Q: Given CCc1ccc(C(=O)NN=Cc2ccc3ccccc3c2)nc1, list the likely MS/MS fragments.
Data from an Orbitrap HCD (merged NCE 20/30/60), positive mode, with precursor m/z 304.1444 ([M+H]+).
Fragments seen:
large (> 30 %):
79.054	124.076	304.144 [C19H18N3O+]
medium (5–30 %):
133.076 [C8H9N2+]	145.065	154.065 [C11H8N+]	155.060
